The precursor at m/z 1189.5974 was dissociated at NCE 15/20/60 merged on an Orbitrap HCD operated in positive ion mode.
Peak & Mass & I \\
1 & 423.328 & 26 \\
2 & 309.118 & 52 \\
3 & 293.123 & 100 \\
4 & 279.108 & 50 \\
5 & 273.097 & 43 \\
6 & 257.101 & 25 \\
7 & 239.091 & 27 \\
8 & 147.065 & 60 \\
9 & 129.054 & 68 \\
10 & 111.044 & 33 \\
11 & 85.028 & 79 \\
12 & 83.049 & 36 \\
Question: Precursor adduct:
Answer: [M+H]+
Question: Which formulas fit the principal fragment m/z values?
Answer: 309.118 C12H21O9+; 293.123 C12H21O8+; 147.065 C6H11O4+; 129.054 C6H9O3+; 85.028 C4H5O2+
Question: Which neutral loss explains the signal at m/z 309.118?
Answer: C46H72O16
Question: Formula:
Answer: C58H92O25
Question: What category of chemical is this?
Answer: Lipids and lipid-like molecules / Prenol lipids
Question: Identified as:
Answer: ciwujianoside B
Question: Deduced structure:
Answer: C=C1CCC2(C(=O)OC3OC(COC4OC(CO)C(OC5OC(C)C(O)C(O)C5O)C(O)C4O)C(O)C(O)C3O)CCC3(C)C(=CCC4C5(C)CCC(OC6OCC(O)C(O)C6OC6OC(C)C(O)C(O)C6O)C(C)(C)C5CCC43C)C2C1
